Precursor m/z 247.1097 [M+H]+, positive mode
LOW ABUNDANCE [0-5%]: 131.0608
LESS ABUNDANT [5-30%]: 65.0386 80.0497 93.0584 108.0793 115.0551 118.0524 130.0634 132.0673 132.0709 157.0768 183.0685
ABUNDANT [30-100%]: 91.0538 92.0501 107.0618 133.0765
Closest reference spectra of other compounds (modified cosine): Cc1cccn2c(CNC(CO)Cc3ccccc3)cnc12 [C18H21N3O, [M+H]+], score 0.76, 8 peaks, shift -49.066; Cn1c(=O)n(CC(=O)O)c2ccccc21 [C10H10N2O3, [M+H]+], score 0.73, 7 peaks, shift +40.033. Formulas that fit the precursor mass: C12H19ClO3 (+0.6 ppm), C10H18N2O3S (-5.6 ppm), C5H16ClFN6O2 (+6.9 ppm), C13H14N2O3 (+8.1 ppm); 15 CHNOPSFCl formulas within 10 ppm. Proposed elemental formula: C13H14N2O3. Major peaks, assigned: 133.0765 C8H9N2+, 92.0501 C6H6N+, 91.0538 C7H7+. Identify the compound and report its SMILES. O=C(O)C1CC1C(=O)N1CCNc2ccccc21. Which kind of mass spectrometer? Bruker timsTOF Pro 2. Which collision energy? 60 eV. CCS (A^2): 154.9.
